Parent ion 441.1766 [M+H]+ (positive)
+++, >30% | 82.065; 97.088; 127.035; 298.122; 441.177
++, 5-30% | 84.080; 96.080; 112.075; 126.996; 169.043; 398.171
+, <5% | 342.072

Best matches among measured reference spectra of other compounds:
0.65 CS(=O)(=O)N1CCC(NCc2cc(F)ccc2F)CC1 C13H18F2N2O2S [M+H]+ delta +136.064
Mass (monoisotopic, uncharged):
440.1694
Which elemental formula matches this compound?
C20H26F2N4O3S
Formula, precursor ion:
C20H27F2N4O3S+
Any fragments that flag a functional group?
84.080 = tetrahydropyridinium (piperidine type)
Structure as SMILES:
CCCn1cc(C(=O)NCc2ccc(F)cc2F)c(S(=O)(=O)N2CCC(C)CC2)n1
Annotated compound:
N-[(2,4-DIFLUOROPHENYL)METHYL]-3-[(4-METHYLPIPERIDIN-1-YL)SULFONYL]-1-PROPYL-1H-PYRAZOLE-4-CARBOXAMIDE
Which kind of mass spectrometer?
Orbitrap ID-X
Energy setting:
stepped or merged NCE 15/20/30/60
